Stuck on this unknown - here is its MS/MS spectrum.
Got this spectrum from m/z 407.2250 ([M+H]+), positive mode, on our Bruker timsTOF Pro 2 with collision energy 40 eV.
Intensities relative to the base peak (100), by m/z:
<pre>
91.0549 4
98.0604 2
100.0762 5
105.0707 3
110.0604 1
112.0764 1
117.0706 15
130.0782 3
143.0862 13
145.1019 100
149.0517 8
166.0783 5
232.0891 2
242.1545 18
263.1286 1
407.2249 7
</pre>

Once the [M+H]+ adduct is accounted for, M = 407.2250 - 1.0073 = 406.2177 Da.
Accurate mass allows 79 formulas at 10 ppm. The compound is C24H27FN4O (+2.1 ppm, 13 rings plus double bonds).
Main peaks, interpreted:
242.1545 C16H20NO+, loss of C8H8FN3
166.0783 C8H9FN3+, loss of C16H19NO
149.0517 C8H6FN2+, loss of C16H22N2O
100.0762 C5H10NO+, loss of C19H18FN3
Rough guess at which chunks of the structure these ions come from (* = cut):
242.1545 *C(=O)C1CCN(CC2CCCc3ccccc32)C1
166.0783 *NCc1nc2cc(F)ccc2[nH]1
149.0517 *Cc1nc2cc(F)ccc2[nH]1
100.0762 *C(=O)C1CCN(*)C1
The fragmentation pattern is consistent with C1Cc2ccccc2C(CN2CCC(C(=O)NCc3nc4cc(F)ccc4[nH]3)C2)C1, formula C24H27FN4O.
